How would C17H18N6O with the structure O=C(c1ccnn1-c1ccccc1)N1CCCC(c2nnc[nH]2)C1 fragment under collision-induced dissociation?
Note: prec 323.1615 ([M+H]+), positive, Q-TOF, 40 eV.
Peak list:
(171.0558;100.0)(C10H7N2O+) (116.0498;6.6) (136.0872;5.0)(C7H10N3+) (144.0449;4.4) (179.0931;3.3)(C8H11N4O+) (130.0292;3.1) (145.0414;2.9)(C8H5N2O+) (143.0603;2.4)(C9H7N2+)
CCS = 171.9
